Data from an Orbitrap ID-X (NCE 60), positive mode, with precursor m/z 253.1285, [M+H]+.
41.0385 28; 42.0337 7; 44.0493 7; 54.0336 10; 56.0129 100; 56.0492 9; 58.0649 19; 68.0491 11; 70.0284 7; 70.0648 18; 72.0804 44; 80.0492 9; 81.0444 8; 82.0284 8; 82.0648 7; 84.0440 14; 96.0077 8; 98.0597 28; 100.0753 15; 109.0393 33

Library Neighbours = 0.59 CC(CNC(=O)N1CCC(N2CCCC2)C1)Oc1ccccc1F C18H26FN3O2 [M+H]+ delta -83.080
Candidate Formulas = C6H17ClN8O (-0.6 ppm), C11H24O2S2 (-2.2 ppm), C11H16N4O3 (-4.0 ppm); 6 CHNOPSFCl formulas within 5 ppm
Formula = C11H16N4O3
Precursor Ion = C11H17N4O3+
Diagnostic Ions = 100.0753 = methylene-morpholinium
Smiles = CC1CN(C(N)=O)CC(c2nc(C3CC3)no2)O1
